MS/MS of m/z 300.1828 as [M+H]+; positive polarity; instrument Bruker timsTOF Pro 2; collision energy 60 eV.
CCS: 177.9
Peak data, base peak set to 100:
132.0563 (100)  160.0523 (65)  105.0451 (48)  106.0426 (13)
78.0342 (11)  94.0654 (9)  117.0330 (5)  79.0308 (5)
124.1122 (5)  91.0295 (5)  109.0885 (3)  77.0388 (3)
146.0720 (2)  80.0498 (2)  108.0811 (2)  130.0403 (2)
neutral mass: 299.1746
precursor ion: C16H22N5O+
fragments: 160.0523 C8H6N3O+; 132.0563 C7H6N3+; 124.1122 C8H14N+; 105.0451 C6H5N2+; 94.0654 C6H8N+; 78.0342 C5H4N+
formula: C16H21N5O
rdbe: 9
groups: amide; tertiary amine; pyridine; pyrrolidine; pyrazole
smiles: Cc1[nH]nc2ncc(C(=O)NC3CN(C4CC4)CC3C)cc12
